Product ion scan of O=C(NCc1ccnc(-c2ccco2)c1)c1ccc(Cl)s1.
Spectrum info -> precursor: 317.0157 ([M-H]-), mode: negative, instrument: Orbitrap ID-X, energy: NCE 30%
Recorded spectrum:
big peaks (above 30% of base peak) | 116.9564
mid-size peaks (5-30%) | 80.9798 [C4HS-]; 199.0502
small peaks (below 5%) | 144.0447
